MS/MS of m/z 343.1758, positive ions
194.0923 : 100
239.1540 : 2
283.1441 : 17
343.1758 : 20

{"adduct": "[M+H]+", "neutral_mass": "342.1692", "candidate_formulas": "C18H30O2S2 (-0.6 ppm), C16H24F2N4S (-1.3 ppm), C18H22N4O3 (-1.9 ppm), C13H25F3N4OS (-4.7 ppm), C11H27N4O6P (+5.0 ppm); 26 CHNOPSFCl formulas within 5 ppm", "formula": "C18H22N4O3", "fragments": "194.0923 C9H12N3O2+", "smiles": "Cc1cc(C)cc(NC(=O)CN2CCC(c3cc(=O)[nH]c(=O)[nH]3)C2)c1", "instrument": "Orbitrap ID-X", "collision_energy": "NCE 20"}
